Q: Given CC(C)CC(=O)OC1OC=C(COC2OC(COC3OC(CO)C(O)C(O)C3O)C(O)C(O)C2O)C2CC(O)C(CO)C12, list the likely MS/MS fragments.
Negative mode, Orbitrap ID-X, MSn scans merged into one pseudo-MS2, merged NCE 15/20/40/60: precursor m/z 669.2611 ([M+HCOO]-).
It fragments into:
M (5-30%): 73.029, 85.029, 101.061, 113.024, 119.035, 143.035, 191.092, 221.066, 305.123, 341.107, 425.164 | S (>30%): 59.014, 71.014, 89.024, 101.024, 161.045, 179.056, 263.112, 323.096
